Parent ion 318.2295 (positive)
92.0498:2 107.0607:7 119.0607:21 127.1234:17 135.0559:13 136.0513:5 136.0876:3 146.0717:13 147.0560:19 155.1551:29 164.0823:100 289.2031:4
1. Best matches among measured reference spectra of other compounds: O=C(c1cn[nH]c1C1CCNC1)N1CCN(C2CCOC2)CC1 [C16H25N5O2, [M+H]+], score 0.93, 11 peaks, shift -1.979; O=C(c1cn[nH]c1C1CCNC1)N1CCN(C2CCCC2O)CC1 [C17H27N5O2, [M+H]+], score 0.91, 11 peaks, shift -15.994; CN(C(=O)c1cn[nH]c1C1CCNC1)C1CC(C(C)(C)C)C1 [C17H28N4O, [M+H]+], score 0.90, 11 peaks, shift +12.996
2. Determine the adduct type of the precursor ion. [M+H]+
3. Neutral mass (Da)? 317.2216
4. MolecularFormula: C17H27N5O
5. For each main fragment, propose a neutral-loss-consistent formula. 164.0823 C8H10N3O+, 155.1551 C9H19N2+, 147.0560 C8H7N2O+, 146.0717 C8H8N3+, 135.0559 C7H7N2O+, 127.1234 C7H15N2+, 119.0607 C7H7N2+, 107.0607 C6H7N2+
6. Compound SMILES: O=C(c1cn[nH]c1C1CCNC1)N1CCC(N2CCCCC2)C1
7. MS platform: Bruker timsTOF Pro 2
8. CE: 40 eV
9. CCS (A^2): 183.2
